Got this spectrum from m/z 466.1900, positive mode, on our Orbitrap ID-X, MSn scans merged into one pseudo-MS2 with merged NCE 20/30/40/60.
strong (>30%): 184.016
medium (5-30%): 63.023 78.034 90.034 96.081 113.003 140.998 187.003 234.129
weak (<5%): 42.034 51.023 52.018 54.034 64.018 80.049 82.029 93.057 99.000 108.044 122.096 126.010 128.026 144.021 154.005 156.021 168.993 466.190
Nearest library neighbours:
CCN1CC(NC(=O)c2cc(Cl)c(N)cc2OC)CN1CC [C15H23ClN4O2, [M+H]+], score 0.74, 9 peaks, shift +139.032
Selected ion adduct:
[M+H]+
Exact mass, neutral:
465.1831
Possible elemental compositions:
C19H34Cl2N5O2P (0.0 ppm), C23H29ClFN3O4 (-0.7 ppm), C17H32F4N3O3PS (-2.3 ppm), C16H26ClF6N7 (-3.3 ppm); 106 CHNOPSFCl formulas within 5 ppm
Assigned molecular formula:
C23H29ClFN3O4
Product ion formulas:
234.129 C14H17FNO+, 184.016 C8H7ClNO2+, 144.021 C6H7ClNO+, 126.010 C6H5ClN+, 96.081 C6H10N+, 93.057 C6H7N+, 90.034 C6H4N+, 63.023 C5H3+
Sum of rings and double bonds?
10
Chemical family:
Benzoic acids and derivatives
Putative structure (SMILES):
COc1cc(N)c(Cl)cc1C(=O)NC1CCN(CCCOc2ccc(F)cc2)CC1OC
Which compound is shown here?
cisapride
